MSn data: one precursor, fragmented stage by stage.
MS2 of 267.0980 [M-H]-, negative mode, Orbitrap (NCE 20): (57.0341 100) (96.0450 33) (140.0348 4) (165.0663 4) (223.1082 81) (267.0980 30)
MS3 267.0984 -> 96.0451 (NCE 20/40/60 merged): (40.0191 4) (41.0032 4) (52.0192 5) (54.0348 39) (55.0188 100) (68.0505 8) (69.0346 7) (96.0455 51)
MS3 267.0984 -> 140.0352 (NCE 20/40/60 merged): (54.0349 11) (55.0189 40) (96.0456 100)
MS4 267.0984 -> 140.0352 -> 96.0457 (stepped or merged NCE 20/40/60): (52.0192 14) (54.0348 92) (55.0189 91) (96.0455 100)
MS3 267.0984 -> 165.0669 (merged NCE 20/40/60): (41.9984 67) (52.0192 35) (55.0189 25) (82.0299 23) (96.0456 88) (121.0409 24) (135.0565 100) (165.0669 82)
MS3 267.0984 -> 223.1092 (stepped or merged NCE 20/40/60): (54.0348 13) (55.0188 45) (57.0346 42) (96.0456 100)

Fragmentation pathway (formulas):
C12H15N2O5- -(C7H9NO4)-> C5H6NO-
C12H15N2O5- -(C6H9NO2)-> C6H6NO3- -(CO2)-> C5H6NO-
C12H15N2O5- -(C4H6O3)-> C8H9N2O2-
C12H15N2O5- -(CO2)-> C11H15N2O3-
Question: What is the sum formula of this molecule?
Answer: C12H16N2O5
Question: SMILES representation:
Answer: Cc1nc(C)c(C(=O)N2CCOCC2CC(=O)O)o1
